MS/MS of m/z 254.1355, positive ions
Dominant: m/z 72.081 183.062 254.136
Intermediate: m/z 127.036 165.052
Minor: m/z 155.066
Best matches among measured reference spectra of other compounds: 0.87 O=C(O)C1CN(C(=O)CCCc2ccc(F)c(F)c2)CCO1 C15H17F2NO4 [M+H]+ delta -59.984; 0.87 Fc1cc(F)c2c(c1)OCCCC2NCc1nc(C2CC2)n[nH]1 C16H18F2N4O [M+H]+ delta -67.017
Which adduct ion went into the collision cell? [M+H-H2O]+
Write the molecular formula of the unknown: C14H19F2NO2
Q: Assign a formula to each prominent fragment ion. 183.062 C10H9F2O+; 165.052 C10H7F2+; 127.036 C7H5F2+; 72.081 C4H10N+
Annotated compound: 4-(3,4-difluorophenyl)-N-(2-hydroxy-2-methylpropyl)butanamide
Best-matching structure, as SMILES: CC(C)(O)CNC(=O)CCCc1ccc(F)c(F)c1
MS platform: Bruker timsTOF Pro 2
Collision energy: 20 eV
Collision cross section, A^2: 151.6
